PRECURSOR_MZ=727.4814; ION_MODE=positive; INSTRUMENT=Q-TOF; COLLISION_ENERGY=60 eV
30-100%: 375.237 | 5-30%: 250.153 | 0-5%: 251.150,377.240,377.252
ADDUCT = [2M+Na]+
NEUTRAL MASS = 352.2474
FORMULA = C18H32N4O3
FRAGMENTS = 375.237 C18H32N4NaO3+, 250.153 C11H21N3NaO2+
SMILES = CC1CN(C(=O)CN2CCN(C(=O)NC3CCCCC3)CC2)CCO1
NAME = N-cyclohexyl-4-[2-(2-methylmorpholin-4-yl)-2-oxoethyl]piperazine-1-carboxamide
